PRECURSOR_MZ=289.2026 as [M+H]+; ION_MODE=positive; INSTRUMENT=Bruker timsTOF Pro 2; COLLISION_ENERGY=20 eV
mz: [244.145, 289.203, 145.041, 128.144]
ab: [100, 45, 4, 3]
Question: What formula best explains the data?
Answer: C16H24N4O
Question: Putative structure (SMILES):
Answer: CC(C)CC(CN(C)C)NC(=O)c1ccc2nccn2c1
